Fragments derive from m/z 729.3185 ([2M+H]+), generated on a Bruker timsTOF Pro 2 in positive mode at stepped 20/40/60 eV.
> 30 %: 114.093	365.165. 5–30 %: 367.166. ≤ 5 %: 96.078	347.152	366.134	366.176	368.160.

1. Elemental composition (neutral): C17H24N4O3S
2. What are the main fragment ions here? 114.093 C6H12NO+
3. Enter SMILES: C1CC(O)CCN1CC(=O)N(CCC)Cc1nnc(-c2cccs2)o1
